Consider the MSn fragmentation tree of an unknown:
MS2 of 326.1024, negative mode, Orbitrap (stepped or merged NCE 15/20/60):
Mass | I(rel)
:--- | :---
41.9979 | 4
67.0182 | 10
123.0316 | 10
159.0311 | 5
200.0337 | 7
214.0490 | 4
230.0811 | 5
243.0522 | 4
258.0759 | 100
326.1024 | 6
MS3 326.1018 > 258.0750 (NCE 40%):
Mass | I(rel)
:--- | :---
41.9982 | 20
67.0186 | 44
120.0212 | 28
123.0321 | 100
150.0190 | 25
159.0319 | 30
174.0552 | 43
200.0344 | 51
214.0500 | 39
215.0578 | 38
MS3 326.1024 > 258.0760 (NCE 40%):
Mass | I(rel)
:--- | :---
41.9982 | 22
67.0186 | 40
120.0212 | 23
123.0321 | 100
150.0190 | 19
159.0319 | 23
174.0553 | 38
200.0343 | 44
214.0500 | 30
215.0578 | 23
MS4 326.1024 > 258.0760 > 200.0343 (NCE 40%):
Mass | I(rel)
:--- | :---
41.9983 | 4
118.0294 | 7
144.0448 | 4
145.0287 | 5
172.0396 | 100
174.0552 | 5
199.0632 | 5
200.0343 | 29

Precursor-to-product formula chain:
C18H16NO5- -(C4H4O)-> C14H12NO4- -(C3H6O)-> C11H6NO3-
adduct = [M-H]-
formula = C18H17NO5
smiles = COc1ccc(C(=O)NCC(O)(c2ccoc2)c2ccco2)cc1
